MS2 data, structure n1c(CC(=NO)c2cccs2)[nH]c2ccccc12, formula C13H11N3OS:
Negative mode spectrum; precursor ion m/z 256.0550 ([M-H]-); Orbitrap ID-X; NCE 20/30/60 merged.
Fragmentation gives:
82.9955[3] [C4H3S-]
117.0455[11] [C7H5N2-]
130.0531[4] [C8H6N2-]
145.0403[11]
147.0560[11]
155.0483[20] [C9H5N3-]
156.0560[78] [C9H6N3-]
191.0606[2]
206.0719[15]
225.0484[29] [C13H9N2S-]
226.0566[57]
238.0440[14] [C13H8N3S-]
239.0519[100] [C13H9N3S-]
256.0542[64] [C13H10N3OS-]
